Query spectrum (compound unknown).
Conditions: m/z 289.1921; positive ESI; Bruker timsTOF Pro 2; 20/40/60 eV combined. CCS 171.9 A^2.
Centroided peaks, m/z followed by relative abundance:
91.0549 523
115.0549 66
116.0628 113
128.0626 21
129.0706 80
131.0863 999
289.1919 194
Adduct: [M+H]+
Neutral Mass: 288.1838
Precursor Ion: C17H25N2O2+
Fragments: 131.0863 C10H11+, 116.0628 C9H8+, 91.0549 C7H7+
Diagnostic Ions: 91.0549 = benzyl/tropylium
Formula: C17H24N2O2
Rdbe: 7
Groups: amide; alcohol; tertiary amine; benzene ring; piperidine
Smiles: CC(=Cc1ccccc1)CN1CCCC(O)(CC(N)=O)C1
